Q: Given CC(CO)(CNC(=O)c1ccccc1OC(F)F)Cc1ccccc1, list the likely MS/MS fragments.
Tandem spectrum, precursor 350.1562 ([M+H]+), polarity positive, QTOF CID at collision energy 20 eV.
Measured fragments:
(145.1019, 44),(168.0464, 19),(171.0257, 76),(200.0524, 8),(312.1410, 25),(330.1507, 100),(332.1469, 73),(350.1569, 90)
